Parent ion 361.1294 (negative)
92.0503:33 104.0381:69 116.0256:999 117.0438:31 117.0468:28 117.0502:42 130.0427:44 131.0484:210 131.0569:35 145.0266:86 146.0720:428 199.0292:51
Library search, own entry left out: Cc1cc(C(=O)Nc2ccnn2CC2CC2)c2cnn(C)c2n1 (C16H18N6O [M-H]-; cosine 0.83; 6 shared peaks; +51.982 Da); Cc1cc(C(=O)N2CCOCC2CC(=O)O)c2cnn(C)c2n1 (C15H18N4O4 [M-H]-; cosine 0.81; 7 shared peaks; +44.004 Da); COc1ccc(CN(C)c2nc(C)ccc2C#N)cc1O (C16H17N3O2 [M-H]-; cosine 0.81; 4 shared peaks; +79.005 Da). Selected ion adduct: [M-H]-. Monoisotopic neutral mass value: 362.1354. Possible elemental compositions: C15H18F4N4O2 (+0.2 ppm), C18H17F3N4O (+3.4 ppm), C20H23FO3S (+4.1 ppm), C23H22O2S (+7.3 ppm), C16H26O7S (-9.0 ppm); 96 CHNOPSFCl formulas within 10 ppm. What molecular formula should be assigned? C18H17F3N4O. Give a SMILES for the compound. Cc1cc(C(=O)NC(C)c2cccc(C(F)(F)F)c2)c2cnn(C)c2n1. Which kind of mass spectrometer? Bruker timsTOF Pro 2. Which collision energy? 60 eV. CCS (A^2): 188.8.
